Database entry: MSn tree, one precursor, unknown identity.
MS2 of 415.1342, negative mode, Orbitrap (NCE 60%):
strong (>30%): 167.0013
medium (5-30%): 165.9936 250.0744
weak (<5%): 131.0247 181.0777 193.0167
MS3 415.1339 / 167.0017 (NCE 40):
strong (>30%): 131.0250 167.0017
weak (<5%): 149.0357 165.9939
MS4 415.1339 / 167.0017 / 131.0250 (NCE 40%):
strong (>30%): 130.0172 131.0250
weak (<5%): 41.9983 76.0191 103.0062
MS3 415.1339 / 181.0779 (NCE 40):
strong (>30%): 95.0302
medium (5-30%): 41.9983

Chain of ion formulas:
C21H21ClFN4O2-, minus C14H17FN2O gives C7H4ClN2O-, minus ClH gives C7H3N2O-
C21H21ClFN4O2-, minus C12H11ClN2O gives C9H10FN2O-
adduct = [M-H]-
formula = C21H22ClFN4O2
smiles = O=C(NCCN1CCC(n2c(=O)[nH]c3cc(Cl)ccc32)CC1)c1ccc(F)cc1
name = Halopemide
